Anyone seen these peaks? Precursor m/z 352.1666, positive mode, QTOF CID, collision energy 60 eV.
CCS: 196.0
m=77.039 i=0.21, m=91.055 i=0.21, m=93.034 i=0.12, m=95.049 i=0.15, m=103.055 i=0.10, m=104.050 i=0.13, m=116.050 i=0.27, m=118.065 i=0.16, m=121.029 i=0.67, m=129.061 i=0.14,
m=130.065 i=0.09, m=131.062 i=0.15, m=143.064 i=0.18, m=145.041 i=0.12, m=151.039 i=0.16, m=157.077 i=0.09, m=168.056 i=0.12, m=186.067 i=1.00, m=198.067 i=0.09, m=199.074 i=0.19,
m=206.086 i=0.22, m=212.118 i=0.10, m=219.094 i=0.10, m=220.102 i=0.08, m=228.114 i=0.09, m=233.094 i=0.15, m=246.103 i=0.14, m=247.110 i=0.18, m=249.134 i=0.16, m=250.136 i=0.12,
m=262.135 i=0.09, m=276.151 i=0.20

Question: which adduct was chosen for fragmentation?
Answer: [M+H]+
Question: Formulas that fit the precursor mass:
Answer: C17H22FN3O4 (-0.3 ppm), C20H21N3O3 (+2.9 ppm), C15H21F4N3O2 (+6.6 ppm); 52 CHNOPSFCl formulas within 10 ppm
Question: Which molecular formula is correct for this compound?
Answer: C20H21N3O3
Question: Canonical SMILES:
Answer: CCCc1ccc(-c2cc(NC(=O)c3occ4c3CCOC4)[nH]n2)cc1
